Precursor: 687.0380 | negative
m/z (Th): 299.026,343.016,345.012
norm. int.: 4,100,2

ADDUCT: [2M-H]-
NEUTRAL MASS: 344.0234
FORMULA: C13H13ClN2O5S
PRECURSOR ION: C26H25Cl2N4O10S2-
INSTRUMENT: Bruker timsTOF Pro 2
COLLISION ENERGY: 20 eV
CCS: 226.3
